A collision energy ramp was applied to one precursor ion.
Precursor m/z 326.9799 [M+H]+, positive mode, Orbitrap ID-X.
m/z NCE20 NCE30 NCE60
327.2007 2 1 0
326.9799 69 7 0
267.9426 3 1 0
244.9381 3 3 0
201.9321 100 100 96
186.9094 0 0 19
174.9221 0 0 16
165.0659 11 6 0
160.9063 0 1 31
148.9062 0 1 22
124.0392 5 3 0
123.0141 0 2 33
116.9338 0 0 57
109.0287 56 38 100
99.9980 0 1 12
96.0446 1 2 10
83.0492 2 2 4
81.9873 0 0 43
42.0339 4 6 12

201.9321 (C6H5BrNS+) is most intense at low collision energy but is overtaken by 109.0287 (C6H5O2+) at high collision energy.
FRAGMENTS: 201.9321 C6H5BrNS+; 186.9094 C5H2BrNS+; 165.0659 C8H9N2O2+; 160.9063 C4H2BrS+; 123.0141 C6H5NS+; 109.0287 C6H5O2+; 96.0446 C5H6NO+; 81.9873 C4H2S+
FORMULA: C12H11BrN2O2S
SMILES: CC(=NNC(=O)c1ccoc1C)c1ccc(Br)s1
